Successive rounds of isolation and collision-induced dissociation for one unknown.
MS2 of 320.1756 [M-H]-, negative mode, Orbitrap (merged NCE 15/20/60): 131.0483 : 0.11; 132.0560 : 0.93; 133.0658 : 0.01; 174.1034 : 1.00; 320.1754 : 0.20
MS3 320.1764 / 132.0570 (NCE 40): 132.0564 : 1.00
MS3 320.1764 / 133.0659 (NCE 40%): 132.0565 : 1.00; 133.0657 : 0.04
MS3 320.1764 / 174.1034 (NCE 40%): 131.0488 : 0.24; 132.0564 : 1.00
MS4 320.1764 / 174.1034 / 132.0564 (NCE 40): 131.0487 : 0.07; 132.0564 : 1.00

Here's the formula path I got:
C20H22N3O-, minus C13H16O gives C7H6N3-
C20H22N3O-, minus C11H13N3 gives C9H9O-
C20H22N3O-, minus C10H10O gives C10H12N3-, minus C3H6 gives C7H6N3-
Question: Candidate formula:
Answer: C20H23N3O
Question: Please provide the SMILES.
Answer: C(=C)Cc1cccc(CNc2nc3ccccc3n2CCC)c1O
